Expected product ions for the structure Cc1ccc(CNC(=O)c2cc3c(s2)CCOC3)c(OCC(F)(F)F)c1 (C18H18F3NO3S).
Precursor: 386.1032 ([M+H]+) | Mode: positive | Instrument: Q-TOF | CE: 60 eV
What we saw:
<peaks>
77.0395=33
79.0550=37
103.0548=29 (C8H7+)
105.0704=100 (C8H9+)
109.0112=8
137.0061=41 (C7H5OS+)
167.0167=21
203.0683=5 (C10H10F3O+)
</peaks>
Collision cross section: 188.9
